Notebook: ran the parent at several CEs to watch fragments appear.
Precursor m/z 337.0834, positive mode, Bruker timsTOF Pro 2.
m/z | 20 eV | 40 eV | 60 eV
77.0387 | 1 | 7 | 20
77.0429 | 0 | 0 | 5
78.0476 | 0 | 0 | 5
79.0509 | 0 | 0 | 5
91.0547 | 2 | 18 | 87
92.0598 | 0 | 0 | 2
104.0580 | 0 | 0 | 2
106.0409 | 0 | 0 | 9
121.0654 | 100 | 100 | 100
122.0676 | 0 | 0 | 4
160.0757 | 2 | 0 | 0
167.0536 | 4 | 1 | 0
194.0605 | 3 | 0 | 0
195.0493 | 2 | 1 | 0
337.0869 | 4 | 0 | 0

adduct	[M+H]+
formula	C13H15F3N2O3S
smiles	COc1cccc(CSCC(=O)NC(=O)NCC(F)(F)F)c1
